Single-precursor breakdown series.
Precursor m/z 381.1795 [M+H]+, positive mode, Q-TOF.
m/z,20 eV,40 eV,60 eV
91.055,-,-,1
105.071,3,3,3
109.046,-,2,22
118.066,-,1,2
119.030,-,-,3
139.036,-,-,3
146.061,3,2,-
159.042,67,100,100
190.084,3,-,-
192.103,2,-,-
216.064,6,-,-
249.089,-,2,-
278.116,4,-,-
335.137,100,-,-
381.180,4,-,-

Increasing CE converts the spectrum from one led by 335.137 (C18H18F3N2O+) to one led by 159.042 (C8H6F3+).
Q: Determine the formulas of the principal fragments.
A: 335.137 C18H18F3N2O+; 159.042 C8H6F3+
Q: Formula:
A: C20H23F3N2O2
Q: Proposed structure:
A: FC(F)(F)c1ccc(CN(C)C(=O)NCc2ccccc2COCC)cc1
